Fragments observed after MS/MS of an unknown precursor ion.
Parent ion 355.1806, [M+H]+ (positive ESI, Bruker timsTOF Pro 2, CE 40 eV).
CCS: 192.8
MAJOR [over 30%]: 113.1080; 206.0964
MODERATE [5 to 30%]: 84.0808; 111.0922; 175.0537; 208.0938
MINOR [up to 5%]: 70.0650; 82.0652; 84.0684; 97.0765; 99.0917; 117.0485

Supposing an [M+H]+ ion, M works out to 355.1806 - 1.0073 = 354.1733 Da.
Mass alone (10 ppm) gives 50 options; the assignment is C16H26N4O3S, error +2.2 ppm, RDBE 6.
Main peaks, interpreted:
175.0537 C6H11N2O2S+, loss of C10H16N2O
117.0485 C4H9N2S+, loss of C12H18N2O3
113.1080 C6H13N2+, loss of C10H14N2O3S
111.0922 C6H11N2+, loss of C10H16N2O3S
84.0808 C5H10N+, loss of C11H17N3O3S
Assign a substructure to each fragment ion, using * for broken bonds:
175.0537 *C(C)N1CCN(S(*)(=O)=O)CC1
113.1080 *C(C)N1CCN(*)CC1
111.0922 *C(C)N1CCN(*)CC1
Confirmed: CCc1ccc(NC(=O)C(C)N2CCN(S(=O)(=O)NC)CC2)cc1 (C16H26N4O3S).
